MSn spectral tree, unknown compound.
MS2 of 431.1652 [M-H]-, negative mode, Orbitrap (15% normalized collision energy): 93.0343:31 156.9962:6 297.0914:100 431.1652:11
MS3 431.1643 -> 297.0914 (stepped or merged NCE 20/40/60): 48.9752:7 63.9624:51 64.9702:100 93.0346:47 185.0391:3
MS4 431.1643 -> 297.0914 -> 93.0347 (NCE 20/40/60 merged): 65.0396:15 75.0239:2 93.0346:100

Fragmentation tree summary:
C22H27N2O5S- -(C9H10O)-> C13H17N2O4S- -(C7H12N2O3S)-> C6H5O-
Q: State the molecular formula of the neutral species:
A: C22H28N2O5S
Q: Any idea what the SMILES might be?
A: COc1ccc(CCS(=O)(=O)NCC2CCN(C(=O)Oc3ccccc3)CC2)cc1
